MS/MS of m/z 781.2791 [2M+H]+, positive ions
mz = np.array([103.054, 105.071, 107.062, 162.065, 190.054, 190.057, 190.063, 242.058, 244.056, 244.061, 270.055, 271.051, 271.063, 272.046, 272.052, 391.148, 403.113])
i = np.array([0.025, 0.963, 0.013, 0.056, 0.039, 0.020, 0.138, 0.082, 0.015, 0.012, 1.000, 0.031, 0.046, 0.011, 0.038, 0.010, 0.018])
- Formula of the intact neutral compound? C18H22N4O4S
- Assign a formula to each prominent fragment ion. 242.058 C9H12N3O3S+; 162.065 C8H8N3O+; 105.071 C8H9+
- Any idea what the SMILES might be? c1(=O)c2c(ncn1CC(=O)NCc1ccc(C)cc1)CN(S(C)(=O)=O)CC2
- MS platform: Bruker timsTOF Pro 2
- Energy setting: 60 eV
- CCS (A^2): 263.2
